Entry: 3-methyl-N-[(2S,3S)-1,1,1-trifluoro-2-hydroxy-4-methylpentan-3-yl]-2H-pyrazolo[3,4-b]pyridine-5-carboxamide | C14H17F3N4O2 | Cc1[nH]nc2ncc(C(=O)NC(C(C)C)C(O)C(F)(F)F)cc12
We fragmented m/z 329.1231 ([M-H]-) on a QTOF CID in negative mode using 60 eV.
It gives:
157.052=100.0 C8H5N4-
132.057=44.6 C7H6N3-
131.049=38.5
216.065=34.5
143.037=23.6
215.056=19.0 C10H7N4O2-
106.042=16.6
187.063=16.4 C9H7N4O-
145.066=10.2
68.998=9.8
84.007=8.9
201.043=8.0
